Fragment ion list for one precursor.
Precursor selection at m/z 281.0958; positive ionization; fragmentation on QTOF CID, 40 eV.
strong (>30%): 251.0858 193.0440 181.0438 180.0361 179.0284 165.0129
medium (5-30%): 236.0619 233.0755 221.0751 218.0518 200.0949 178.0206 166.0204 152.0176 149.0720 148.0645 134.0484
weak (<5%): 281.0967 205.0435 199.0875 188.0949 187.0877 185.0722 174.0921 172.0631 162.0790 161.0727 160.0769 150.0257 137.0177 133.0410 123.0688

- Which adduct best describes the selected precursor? [M+H]+
- Which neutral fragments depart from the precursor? CH2O (formaldehyde) to 251.0858, C4H8O2 (C4H8O2) to 193.0440
- Suggest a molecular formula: C13H16N2O3S
- Propose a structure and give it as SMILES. COc1ccc2nc(SCC3COCOC3)[nH]c2c1
- What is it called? 2-{[(1,3-dioxan-5-yl)methyl]sulfanyl}-6-methoxy-1H-1,3-benzodiazole
